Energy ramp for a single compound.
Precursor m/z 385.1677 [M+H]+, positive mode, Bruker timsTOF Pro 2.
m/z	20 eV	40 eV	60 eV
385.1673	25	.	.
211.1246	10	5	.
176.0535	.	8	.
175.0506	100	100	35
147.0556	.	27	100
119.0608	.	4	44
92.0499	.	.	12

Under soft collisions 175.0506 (C9H7N2O2+) leads; under hard collisions 147.0556 (C8H7N2O+) leads.
- Annotate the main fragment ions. 211.1246 C11H16FN2O+; 175.0506 C9H7N2O2+; 147.0556 C8H7N2O+; 119.0608 C7H7N2+; 92.0499 C6H6N+
- What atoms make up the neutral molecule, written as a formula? C20H21FN4O3
- Molecular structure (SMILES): COc1cc(F)ccc1N1CCN(C(=O)c2ccc3[nH]c(=O)n(C)c3c2)CC1
